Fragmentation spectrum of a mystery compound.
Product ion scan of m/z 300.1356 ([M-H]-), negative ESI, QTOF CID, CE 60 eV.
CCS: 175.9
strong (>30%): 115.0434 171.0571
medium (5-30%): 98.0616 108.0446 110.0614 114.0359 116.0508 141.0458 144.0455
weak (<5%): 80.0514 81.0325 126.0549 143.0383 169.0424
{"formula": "C16H19N3O3", "smiles": "c1cc2ccc(C(=O)NCC3(C(N)=O)CCOCC3)cc2[nH]1", "name": "N-[(4-carbamoyloxan-4-yl)methyl]-1H-indole-6-carboxamide"}
